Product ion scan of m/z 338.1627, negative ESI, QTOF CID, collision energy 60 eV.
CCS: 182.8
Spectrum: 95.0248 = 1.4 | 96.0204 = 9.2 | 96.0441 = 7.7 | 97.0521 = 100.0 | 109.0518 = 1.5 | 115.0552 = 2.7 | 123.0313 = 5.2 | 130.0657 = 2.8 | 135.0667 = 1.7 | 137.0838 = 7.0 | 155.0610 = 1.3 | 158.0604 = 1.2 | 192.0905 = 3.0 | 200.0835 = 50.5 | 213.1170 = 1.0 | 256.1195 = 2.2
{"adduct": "[M-H]-", "formula": "C18H21N5O2", "rdbe": "11", "smiles": "CC(=O)N1Cc2ccccc2CC1C(=O)Nc1nnc(C)n1C1CC1"}
